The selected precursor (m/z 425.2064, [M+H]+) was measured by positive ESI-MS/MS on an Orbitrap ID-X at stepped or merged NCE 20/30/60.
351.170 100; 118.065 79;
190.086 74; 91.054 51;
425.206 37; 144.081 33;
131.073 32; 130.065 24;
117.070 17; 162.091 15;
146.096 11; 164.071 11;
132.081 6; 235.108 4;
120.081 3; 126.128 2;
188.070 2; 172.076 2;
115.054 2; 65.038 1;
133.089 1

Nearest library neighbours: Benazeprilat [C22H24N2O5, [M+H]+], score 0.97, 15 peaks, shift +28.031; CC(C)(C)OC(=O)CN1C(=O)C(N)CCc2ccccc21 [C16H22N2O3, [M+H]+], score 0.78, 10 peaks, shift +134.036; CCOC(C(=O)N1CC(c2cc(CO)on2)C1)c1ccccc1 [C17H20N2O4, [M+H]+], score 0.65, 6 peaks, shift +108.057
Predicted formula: C24H28N2O5
How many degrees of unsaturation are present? 12
Class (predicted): Carboxylic acids and derivatives / Amino acids, peptides, and analogues
Inferred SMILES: CCOC(=O)C(CCc1ccccc1)NC1CCc2ccccc2N(CC(=O)O)C1=O
Identify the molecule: benazepril
